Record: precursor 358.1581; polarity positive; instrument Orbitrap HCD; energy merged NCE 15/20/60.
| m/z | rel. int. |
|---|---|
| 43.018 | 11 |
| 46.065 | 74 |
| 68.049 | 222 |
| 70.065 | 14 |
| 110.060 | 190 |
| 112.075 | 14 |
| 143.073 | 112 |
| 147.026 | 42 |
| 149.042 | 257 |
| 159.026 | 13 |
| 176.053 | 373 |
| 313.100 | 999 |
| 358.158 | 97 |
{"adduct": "[M+H]+", "formula": "C19H23N3O2S", "smiles": "Cc1noc(C)c1CC(=O)NCC(c1csc2ccccc12)N(C)C"}
